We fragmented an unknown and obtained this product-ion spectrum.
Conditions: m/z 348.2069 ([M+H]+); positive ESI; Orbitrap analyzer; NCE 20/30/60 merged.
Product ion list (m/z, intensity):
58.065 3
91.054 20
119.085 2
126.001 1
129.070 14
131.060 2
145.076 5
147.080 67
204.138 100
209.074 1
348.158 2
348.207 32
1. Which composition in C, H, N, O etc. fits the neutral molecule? C22H25N3O
2. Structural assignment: O=C(CCCc1ccccc1)NCCCn1ccnc1-c1ccccc1
